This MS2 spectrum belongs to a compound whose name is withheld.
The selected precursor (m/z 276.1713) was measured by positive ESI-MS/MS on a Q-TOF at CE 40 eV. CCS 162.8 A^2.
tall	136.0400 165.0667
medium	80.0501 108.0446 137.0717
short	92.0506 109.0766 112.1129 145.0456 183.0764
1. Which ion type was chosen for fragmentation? [M+H]+
2. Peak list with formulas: 165.0667 C8H9N2O2+; 136.0400 C7H6NO2+; 108.0446 C6H6NO+
3. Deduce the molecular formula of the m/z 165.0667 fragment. C8H9N2O2+
4. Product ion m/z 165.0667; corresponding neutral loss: C7H13N
5. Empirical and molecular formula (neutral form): C15H21N3O2
6. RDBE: 7
7. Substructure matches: amide; piperidine
8. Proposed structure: C=CC1CCN(C(=O)c2c(C)c(C)nn(C)c2=O)CC1
9. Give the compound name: 4-(4-ethenylpiperidine-1-carbonyl)-2,5,6-trimethyl-2,3-dihydropyridazin-3-one
